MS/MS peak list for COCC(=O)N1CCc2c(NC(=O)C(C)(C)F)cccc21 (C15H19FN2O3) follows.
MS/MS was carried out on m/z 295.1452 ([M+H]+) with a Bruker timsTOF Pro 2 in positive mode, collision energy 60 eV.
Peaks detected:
117.0595 36
118.0655 26
130.0661 100
132.0718 26
145.0793 56
171.0927 53
172.1007 42
173.1075 25
CCS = 170.0
